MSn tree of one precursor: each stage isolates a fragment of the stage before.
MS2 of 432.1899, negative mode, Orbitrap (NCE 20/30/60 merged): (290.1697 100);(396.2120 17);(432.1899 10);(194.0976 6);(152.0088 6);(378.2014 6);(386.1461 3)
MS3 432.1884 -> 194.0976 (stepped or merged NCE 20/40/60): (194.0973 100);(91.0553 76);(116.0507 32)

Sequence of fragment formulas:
C23H31ClN3OS- -(C9H19ClN2OS)-> C14H12N-
ADDUCT	[M+Cl]-
FORMULA	C23H31N3OS
SMILES	CN(C)C1CCCCC1NC(=S)NC(c1ccccc1)C(O)c1ccccc1
